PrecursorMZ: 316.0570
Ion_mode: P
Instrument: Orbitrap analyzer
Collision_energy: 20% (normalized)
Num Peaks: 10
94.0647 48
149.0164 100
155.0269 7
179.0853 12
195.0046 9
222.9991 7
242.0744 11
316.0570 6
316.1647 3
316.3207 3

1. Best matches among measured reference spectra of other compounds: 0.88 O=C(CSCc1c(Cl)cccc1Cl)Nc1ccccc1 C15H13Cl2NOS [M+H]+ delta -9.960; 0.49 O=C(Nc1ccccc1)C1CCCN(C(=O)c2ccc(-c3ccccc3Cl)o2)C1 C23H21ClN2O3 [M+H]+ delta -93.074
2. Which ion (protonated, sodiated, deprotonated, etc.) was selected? [M+H]+
3. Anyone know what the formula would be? C15H13N3OS2
4. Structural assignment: O=C(CSCc1ccc2nsnc2c1)Nc1ccccc1
